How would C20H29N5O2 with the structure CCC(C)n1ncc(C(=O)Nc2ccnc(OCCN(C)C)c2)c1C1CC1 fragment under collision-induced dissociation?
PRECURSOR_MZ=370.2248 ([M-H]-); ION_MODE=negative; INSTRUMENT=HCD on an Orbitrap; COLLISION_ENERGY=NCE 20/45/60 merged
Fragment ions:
Intense, 30-100%: 109.040	163.123	180.113	370.225. Moderate, 5-30%: 107.061	108.032. Faint, 0-5%: 65.014	68.014.
